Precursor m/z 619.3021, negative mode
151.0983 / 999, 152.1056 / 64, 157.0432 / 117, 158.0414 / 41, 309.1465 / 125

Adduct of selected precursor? [2M-H]-
Monoisotopic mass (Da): 310.1542
Formula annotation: C16H18N6O
Parent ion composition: C32H35N12O2-
Identify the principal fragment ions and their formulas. 309.1465 C16H17N6O-, 151.0983 C7H11N4-
What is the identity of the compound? 2-(1H-indazol-3-yl)-1-[3-(4H-1,2,4-triazol-3-yl)piperidin-1-yl]ethan-1-one
Deduced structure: O=C(Cc1n[nH]c2ccccc12)N1CCCC(c2nnc[nH]2)C1
Instrument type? Bruker timsTOF Pro 2
Energy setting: 60 eV
Collision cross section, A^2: 236.9
